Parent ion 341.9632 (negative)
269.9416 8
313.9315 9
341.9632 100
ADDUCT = [M-H]-
FORMULA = C12H10INO3
FRAGMENTS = 313.9315 C10H5INO3-, 269.9416 C9H5INO-
NEUTRAL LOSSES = C2H4 (ethylene) to 313.9315
SMILES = c12[nH]cc(C(=O)OCC)c(=O)c1cccc2I
INSTRUMENT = Orbitrap ID-X
COLLISION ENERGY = NCE 20
